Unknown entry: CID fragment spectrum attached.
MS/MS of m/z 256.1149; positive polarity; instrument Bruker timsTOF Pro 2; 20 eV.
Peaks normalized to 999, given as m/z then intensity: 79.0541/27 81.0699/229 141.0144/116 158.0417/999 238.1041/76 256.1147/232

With [M+H]+ as the ion type, we get M = 256.1149 - 1.0073 = 255.1076.
Taking C13H15F2NO2 from the 15 candidates at 10 ppm (+2.1 ppm error, RDBE 6).
Product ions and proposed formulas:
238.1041 C13H14F2NO+, loss of water (H2O)
158.0417 C7H6F2NO+, loss of C6H10O
141.0144 C7H3F2O+, loss of C6H13NO
81.0699 C6H9+, loss of C7H7F2NO2
Bond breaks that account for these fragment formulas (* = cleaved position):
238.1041 *C1CCC(NC(=O)c2cc(F)cc(F)c2)CC1
158.0417 *NC(=O)c1cc(F)cc(F)c1
141.0144 *C(=O)c1cc(F)cc(F)c1
81.0699 *C1CCC(*)CC1
Answer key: 3,5-difluoro-N-(4-hydroxycyclohexyl)benzamide (C13H15F2NO2); SMILES O=C(NC1CCC(O)CC1)c1cc(F)cc(F)c1
